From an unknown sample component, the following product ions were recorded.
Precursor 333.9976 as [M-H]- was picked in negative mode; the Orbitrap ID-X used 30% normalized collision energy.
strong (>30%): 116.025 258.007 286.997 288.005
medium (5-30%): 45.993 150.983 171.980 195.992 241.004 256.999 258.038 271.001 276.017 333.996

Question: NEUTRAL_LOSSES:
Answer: NO2 (a nitro radical) to 288.005
Question: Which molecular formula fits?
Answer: C12H6ClN5O5
Question: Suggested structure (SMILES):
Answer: O=[N+]([O-])c1cc(Nc2ccc3nonc3c2[N+](=O)[O-])ccc1Cl
Question: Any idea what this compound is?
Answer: HIF-2alpha-IN-3
